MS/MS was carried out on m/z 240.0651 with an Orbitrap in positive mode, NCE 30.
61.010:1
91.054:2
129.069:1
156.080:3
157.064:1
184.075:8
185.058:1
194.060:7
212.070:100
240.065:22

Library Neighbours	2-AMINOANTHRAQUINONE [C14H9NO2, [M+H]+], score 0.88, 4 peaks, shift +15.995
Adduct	[M+H-H2O]+
Candidate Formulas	C12H13F2NOS (-0.8 ppm), C14H11NO4 (-1.6 ppm), C9H20ClNOS2 (+3.5 ppm), C15H12FNS (+3.7 ppm), C8H20NO2PS2 (+4.2 ppm); 12 CHNOPSFCl formulas within 5 ppm
Formula	C14H11NO4
Precursor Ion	C14H10NO3+
Rdbe	10
Groups	carboxylic acid; lactam; benzene ring; furan
Name	3-[(2-oxo-2,3-dihydro-1H-indol-1-yl)methyl]furan-2-carboxylic acid
Smiles	c12ccccc1N(Cc1ccoc1C(=O)O)C(=O)C2
